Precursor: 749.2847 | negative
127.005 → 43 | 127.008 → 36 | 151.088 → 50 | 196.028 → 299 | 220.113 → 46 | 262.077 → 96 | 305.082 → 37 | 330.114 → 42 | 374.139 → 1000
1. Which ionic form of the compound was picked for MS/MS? [2M-H]-
2. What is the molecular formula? C18H22ClN5O2
3. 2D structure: CC1Cc2c(C(=O)N3CCN(c4ccc(Cl)cn4)CC3)n[nH]c2C(C)O1
4. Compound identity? rac-1-(5-chloropyridin-2-yl)-4-[(5R,7S)-5,7-dimethyl-1H,4H,5H,7H-pyrano[3,4-c]pyrazole-3-carbonyl]piperazine
5. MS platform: Bruker timsTOF Pro 2
6. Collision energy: 60 eV
7. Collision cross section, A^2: 278.1
